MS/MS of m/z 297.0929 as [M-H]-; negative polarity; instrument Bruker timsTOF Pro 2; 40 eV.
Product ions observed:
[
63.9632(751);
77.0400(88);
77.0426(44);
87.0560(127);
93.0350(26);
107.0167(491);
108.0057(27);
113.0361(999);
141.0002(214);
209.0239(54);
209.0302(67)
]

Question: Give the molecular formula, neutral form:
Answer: C13H18N2O4S
Question: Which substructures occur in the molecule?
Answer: amide; benzene ring
Question: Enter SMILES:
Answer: CCCS(=O)(=O)c1ccccc1C(=O)NC(C)C(N)=O
Question: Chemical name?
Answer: 2-{[2-(propane-1-sulfonyl)phenyl]formamido}propanamide
